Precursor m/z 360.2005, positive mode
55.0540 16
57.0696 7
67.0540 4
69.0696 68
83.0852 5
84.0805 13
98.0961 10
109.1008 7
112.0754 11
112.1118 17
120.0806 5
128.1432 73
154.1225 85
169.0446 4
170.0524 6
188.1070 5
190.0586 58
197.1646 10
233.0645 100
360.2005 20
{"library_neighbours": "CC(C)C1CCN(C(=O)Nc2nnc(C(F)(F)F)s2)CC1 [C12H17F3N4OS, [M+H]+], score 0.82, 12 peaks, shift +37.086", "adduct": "[M+H]+", "formula": "C16H24F3N5O", "rdbe": "6", "smiles": "CC1(C)CCCN(C(=O)NCCNc2nccc(C(F)(F)F)n2)CC1", "instrument": "Orbitrap ID-X", "collision_energy": "merged NCE 20/30/60"}
